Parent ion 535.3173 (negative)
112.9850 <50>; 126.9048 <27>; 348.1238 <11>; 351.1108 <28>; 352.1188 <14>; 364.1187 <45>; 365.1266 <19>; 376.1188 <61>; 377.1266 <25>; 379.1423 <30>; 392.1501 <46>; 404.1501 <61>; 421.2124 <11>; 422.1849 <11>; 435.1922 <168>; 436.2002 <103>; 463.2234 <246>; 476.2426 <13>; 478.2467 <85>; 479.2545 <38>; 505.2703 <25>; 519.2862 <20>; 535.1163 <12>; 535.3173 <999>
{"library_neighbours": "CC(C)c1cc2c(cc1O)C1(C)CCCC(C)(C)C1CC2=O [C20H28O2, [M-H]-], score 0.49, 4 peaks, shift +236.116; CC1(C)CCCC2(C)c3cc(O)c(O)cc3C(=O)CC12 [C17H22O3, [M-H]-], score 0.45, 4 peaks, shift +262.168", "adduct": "[M-H]-", "neutral_mass": "536.3264", "formula": "C33H40N6O", "class": "Phenylbenzimidazoles", "smiles": "CN1CCN(c2ccc3nc(-c4ccc5nc(-c6cc(C(C)(C)C)c(O)c(C(C)(C)C)c6)[nH]c5c4)[nH]c3c2)CC1", "instrument": "Orbitrap ID-X, MSn scans merged into one pseudo-MS2", "collision_energy": "merged NCE 20/40/60"}
